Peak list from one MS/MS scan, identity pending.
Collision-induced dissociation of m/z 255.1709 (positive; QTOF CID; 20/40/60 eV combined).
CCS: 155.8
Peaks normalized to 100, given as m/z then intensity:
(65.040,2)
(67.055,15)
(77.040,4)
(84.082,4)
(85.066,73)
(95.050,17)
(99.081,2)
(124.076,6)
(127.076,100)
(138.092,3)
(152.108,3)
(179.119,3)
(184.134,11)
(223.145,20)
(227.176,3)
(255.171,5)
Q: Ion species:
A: [M+H]+
Q: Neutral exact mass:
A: 254.1630
Q: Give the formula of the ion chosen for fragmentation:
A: C13H23N2O3+
Q: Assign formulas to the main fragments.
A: 223.145 C12H19N2O2+, 127.076 C7H11O2+, 95.050 C6H7O+, 85.066 C5H9O+, 67.055 C5H7+
Q: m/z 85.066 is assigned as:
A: C5H9O+
Q: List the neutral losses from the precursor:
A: CH4O (methanol) to 223.145
Q: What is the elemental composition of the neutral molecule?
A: C13H22N2O3
Q: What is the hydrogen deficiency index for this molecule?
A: 4
Q: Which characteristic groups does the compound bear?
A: amide, lactam, methoxy
Q: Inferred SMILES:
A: C(=O)(N1CCCNC(=O)C1C)C1(CCOC)CC1
